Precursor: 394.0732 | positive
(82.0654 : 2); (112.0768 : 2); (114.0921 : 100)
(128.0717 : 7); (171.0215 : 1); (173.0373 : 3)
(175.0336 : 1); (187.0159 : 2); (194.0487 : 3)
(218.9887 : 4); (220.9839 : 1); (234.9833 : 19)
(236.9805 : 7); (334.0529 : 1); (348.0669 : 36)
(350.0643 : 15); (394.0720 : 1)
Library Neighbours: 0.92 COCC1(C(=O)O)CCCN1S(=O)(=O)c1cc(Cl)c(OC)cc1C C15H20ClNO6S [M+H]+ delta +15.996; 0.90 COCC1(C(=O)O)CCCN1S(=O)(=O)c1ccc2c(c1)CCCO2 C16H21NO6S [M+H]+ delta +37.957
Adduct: [M+H]+
Formula: C15H20ClNO7S
Neutral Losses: CH2O2 (formic acid (or H2O + CO)) to 348.0669
Smiles: COCC1(C(=O)O)CCCN1S(=O)(=O)c1cc(Cl)c(OC)cc1OC
Name: 1-(5-chloro-2,4-dimethoxybenzenesulfonyl)-2-(methoxymethyl)pyrrolidine-2-carboxylic acid
Instrument: Bruker timsTOF Pro 2
Collision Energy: 20 eV
Ccs: 178.9
